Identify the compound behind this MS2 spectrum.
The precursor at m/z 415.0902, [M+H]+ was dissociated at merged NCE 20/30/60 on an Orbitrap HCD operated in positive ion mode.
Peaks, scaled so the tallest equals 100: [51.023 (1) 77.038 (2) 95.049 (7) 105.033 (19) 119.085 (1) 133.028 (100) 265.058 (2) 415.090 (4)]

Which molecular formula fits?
C21H13F3N2O4
What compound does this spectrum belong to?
Talniflumate
What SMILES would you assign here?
O=C1OC(OC(=O)c2cccnc2Nc2cccc(C(F)(F)F)c2)c2ccccc21
